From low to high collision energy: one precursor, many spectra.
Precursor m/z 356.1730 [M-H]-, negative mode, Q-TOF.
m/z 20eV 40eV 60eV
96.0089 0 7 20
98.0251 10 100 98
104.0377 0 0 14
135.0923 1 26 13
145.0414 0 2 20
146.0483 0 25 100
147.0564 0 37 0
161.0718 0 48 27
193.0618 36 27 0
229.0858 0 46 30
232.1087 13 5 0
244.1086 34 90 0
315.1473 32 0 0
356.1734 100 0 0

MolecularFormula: C18H23N5O3. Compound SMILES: Cc1cc(CNC(=O)C2CC(=O)N(C3CC3)C2c2cnn(C)c2C)on1.
